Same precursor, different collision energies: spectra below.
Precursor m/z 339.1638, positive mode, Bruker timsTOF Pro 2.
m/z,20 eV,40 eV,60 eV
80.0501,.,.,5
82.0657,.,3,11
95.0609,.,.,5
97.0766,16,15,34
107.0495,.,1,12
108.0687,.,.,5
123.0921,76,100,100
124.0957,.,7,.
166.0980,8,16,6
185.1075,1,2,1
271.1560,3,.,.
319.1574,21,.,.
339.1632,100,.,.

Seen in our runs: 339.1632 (C16H21F2N4O2+) tops the low-energy scan, 123.0921 (C7H11N2+) tops the high-energy scan.
- Ion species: [M+H]+
- What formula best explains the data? C16H20F2N4O2
- Which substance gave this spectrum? 1-{[4-(difluoromethoxy)phenyl]methyl}-3-[1-(1,3-dimethyl-1H-pyrazol-4-yl)ethyl]urea
- Structure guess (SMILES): c1(OC(F)F)ccc(CNC(=O)NC(C)c2cn(C)nc2C)cc1
